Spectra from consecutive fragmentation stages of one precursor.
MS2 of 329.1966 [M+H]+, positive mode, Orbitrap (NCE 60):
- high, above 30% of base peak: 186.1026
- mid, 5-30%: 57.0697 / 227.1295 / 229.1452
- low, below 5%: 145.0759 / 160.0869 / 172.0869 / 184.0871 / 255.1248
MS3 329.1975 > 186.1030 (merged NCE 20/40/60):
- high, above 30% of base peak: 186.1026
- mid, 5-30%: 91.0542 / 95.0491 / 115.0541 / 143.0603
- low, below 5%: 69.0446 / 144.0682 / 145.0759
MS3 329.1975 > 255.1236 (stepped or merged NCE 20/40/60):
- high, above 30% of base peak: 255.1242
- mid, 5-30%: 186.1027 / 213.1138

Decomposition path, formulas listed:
C18H25N4O2+ -(C7H13NO2)-> C11H12N3+
C18H25N4O2+ -(C4H10O)-> C14H15N4O+
Formula: C18H24N4O2
Smiles: CC(C)(C)OC(=O)N1CCN(c2cc(-c3ccccc3)[nH]n2)CC1
